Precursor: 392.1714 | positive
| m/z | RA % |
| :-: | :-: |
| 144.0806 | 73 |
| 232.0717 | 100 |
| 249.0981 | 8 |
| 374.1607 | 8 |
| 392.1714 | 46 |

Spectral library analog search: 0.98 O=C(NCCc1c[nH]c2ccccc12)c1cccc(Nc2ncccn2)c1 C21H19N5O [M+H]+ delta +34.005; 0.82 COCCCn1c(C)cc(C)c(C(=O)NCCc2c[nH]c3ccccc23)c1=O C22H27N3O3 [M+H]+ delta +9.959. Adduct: [M+H]+. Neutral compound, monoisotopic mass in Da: 391.1644. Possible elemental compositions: C21H21N5O3 (-0.8 ppm), C14H32ClFN3O2PS (+4.0 ppm), C18H28ClF2N3S (-4.9 ppm); 49 CHNOPSFCl formulas within 5 ppm. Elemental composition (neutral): C21H21N5O3. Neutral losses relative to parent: H2O (water) to 374.1607. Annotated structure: Cc1cc(C(=O)NCCc2c[nH]c3ccccc23)c2c(=O)n(C)c(=O)n(C)c2n1. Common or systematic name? N-[2-(1H-INDOL-3-YL)ETHYL]-1,3,7-TRIMETHYL-2,4-DIOXO-1H,2H,3H,4H-PYRIDO[2,3-D]PYRIMIDINE-5-CARBOXAMIDE. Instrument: Orbitrap ID-X. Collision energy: NCE 20%.
